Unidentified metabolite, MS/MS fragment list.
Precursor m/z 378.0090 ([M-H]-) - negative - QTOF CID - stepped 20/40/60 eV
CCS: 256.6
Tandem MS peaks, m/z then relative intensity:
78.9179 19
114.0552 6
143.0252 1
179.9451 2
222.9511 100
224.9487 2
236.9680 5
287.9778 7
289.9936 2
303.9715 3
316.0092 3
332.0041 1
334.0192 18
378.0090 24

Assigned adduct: [M-H]-. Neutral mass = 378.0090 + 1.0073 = 379.0163 Da.
The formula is C15H14BrN3O4 (-1.3 ppm, RDBE 10).
Diagnostic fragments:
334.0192 C14H13BrN3O2-, loss of carbon dioxide (CO2)
287.9778 C12H7BrN3O-, loss of C3H6O3
222.9511 C8H4BrN2O-, loss of C7H9NO3
114.0552 C5H8NO2-, loss of C10H5BrN2O2
78.9179 Br-, loss of C15H13N3O4; bromide
These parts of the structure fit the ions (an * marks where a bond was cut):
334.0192 *C1CCCN1C(=O)Cn1cnc2ccc(Br)cc2c1=O
222.9511 *n1cnc2ccc(Br)cc2c1=O
114.0552 *N1CCCC1C(=O)O
Assigned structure O=c1c2cc(Br)ccc2ncn1CC(=O)N1CCCC1C(=O)O; molecular formula C15H14BrN3O4.
